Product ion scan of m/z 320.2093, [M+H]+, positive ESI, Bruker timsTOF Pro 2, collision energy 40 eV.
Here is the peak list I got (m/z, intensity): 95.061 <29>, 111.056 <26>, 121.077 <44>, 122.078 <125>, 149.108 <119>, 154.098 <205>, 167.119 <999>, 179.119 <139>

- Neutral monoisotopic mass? 319.2008
- Precursor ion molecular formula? C16H26N5O2+
- Exercise: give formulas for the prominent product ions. 179.119 C10H15N2O+; 167.119 C9H15N2O+; 154.098 C7H12N3O+; 149.108 C9H13N2+; 121.077 C7H9N2+
- What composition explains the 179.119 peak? C10H15N2O+
- The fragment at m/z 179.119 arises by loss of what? C6H11N3O
- Molecular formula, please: C16H25N5O2
- In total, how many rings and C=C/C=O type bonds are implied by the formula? 7
- What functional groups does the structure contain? methoxy; aniline nitrogen; imidazole; pyrazole
- Elucidated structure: COCCn1ccc(NCC2CCCOC2c2nccn2C)n1
